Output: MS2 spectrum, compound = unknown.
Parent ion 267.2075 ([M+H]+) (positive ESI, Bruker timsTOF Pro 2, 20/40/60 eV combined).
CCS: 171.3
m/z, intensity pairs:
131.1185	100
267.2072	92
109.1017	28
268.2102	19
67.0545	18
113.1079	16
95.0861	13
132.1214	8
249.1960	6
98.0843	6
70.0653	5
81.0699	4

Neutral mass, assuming [M+H]+: 267.2075 - 1.0073 = 266.2002 Da.
The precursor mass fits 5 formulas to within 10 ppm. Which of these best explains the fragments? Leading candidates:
C8H26N8S +0.4 ppm, 12%
C12H27FN2O3 -1.3 ppm, 47%
C15H26N2O2 +3.0 ppm, 88%
C8H23FN8O +8.8 ppm, 59%
C15H26N2O2 accounts for the largest share of fragment intensity and is selected (+3.0 ppm, RDBE 4).
Peak-by-peak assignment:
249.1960 C15H25N2O+, loss of water (H2O)
131.1185 C6H15N2O+, loss of C9H12O
113.1079 C6H13N2+, loss of C9H14O2
109.1017 C8H13+, loss of C7H14N2O2
98.0843 C5H10N2+, loss of C10H17O2
95.0861 C7H11+, loss of C8H16N2O2
67.0545 C5H7+, loss of C10H20N2O2
So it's CN1CCN(C(=O)CC2CC3CCC2C3)C(CO)C1, which fits C15H26N2O2.
